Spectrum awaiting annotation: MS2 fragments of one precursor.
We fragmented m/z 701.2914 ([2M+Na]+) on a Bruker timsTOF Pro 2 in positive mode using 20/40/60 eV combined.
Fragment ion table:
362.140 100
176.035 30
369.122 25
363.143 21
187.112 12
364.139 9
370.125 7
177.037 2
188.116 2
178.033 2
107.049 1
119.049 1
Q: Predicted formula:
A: C17H25NO4S
Q: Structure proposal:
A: COC(C)CS(=O)(=O)NC1CC2(CCCC2)Oc2ccccc21
